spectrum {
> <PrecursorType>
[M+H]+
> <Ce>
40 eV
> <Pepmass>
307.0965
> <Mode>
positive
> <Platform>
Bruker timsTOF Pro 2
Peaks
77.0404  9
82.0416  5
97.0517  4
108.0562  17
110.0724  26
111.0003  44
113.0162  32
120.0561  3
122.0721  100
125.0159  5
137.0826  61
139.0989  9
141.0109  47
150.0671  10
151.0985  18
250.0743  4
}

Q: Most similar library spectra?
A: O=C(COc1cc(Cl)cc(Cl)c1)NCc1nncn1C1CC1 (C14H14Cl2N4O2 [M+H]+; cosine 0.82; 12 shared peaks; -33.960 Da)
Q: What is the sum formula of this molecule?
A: C14H15ClN4O2
Q: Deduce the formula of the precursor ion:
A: C14H16ClN4O2+
Q: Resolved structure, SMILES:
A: O=C(COc1ccc(Cl)cc1)NCc1nncn1C1CC1
